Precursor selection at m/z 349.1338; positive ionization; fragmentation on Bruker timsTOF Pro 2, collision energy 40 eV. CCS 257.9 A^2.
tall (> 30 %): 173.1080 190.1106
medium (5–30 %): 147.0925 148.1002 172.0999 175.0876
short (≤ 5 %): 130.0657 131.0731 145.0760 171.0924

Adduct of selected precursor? [M+H]+
Formula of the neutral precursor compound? C16H20N4O3S
SMILES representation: CCn1cc(S(=O)(=O)N2CCCc3cccc(NC(C)=O)c32)cn1
